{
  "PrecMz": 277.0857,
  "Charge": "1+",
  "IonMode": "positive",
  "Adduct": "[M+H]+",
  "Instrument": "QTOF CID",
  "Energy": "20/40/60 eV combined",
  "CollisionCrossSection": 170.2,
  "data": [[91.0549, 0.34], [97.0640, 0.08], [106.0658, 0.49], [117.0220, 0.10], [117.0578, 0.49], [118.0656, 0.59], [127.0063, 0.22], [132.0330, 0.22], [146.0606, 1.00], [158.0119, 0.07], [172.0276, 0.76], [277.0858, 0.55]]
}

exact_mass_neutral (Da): 276.0778
Formula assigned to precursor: C13H14ClN4O+
Which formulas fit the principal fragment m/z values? 172.0276 C6H7ClN3O+, 146.0606 C9H8NO+, 118.0656 C8H8N+
m/z 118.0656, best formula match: C8H8N+
Neutral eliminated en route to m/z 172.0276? C7H7N
What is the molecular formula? C13H13ClN4O
How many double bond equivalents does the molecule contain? 9
Structural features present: amide, pyridine, pyrazole, aryl chloride
Propose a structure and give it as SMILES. Cn1cc(Cl)c(NC(=O)C2CC2c2ccncc2)n1
